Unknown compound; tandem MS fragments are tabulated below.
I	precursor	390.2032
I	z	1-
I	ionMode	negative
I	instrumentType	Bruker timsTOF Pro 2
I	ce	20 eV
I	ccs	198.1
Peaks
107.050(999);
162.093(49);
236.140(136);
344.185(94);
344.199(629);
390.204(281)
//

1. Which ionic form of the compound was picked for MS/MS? [M+HCOO]-
2. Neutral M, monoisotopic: 345.2052
3. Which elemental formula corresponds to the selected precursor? C20H28N3O5-
4. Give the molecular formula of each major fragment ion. 344.199 C19H26N3O3-; 236.140 C12H18N3O2-; 162.093 C10H12NO-; 107.050 C7H7O-
5. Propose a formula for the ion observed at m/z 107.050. C7H7O-
6. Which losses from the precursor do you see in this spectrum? CH2O2 (formic acid from the adduct) to 344.199
7. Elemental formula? C19H27N3O3
8. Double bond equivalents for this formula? 8
9. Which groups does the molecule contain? urea; benzene ring
10. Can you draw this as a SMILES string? Cc1cccc(OC(C)CNC(=O)NC(C)Cc2c(C)noc2C)c1
